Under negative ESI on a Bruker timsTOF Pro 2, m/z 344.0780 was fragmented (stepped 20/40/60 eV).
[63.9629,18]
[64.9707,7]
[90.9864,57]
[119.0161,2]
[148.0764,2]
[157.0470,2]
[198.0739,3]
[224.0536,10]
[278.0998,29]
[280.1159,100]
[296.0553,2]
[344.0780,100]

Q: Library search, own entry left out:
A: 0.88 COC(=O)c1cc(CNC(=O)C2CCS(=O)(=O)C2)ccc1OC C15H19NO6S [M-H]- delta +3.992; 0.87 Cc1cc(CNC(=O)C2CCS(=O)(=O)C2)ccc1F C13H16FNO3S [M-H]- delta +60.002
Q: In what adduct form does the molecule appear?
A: [M-H]-
Q: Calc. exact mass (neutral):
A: 345.0846
Q: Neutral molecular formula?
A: C15H17F2NO4S
Q: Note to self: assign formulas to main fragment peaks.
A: 280.1159 C15H16F2NO2-; 278.0998 C15H14F2NO2-; 90.9864 C2H3O2S-
Q: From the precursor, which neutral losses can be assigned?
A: O2S (sulfur dioxide) to 280.1159
Q: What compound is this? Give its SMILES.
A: O=C(NC1CC1c1ccc(OC(F)F)cc1)C1CCS(=O)(=O)C1
